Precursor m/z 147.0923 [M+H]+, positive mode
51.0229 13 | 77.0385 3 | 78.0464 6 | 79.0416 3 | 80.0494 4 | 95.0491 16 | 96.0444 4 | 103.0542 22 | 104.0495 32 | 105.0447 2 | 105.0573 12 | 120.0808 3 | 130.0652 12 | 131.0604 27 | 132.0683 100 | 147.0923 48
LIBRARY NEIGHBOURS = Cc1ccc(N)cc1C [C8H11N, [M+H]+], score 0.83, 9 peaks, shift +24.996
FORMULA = C9H10N2
DIAGNOSTIC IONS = 77.0385 = phenyl
GROUPS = aniline nitrogen, benzene ring, indole
SMILES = Cc1cc2cc(N)ccc2[nH]1
NAME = 5-Amino-2-methylindole
INSTRUMENT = Orbitrap ID-X, MSn scans merged into one pseudo-MS2
COLLISION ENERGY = stepped or merged NCE 20/40/45/60
